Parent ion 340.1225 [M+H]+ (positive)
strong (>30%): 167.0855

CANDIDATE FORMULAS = C17H23ClNO2P (-0.8 ppm), C19H18ClN3O (+4.1 ppm), C14H23F2NO2S2 (+4.1 ppm), C14H24ClFNO3P (-4.2 ppm); 31 CHNOPSFCl formulas within 5 ppm
FORMULA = C19H18ClN3O
SMILES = c1ccccc1C(NC(=O)c1nn(C)c(C)c1Cl)c1ccccc1
INSTRUMENT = Orbitrap ID-X
COLLISION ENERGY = NCE 20
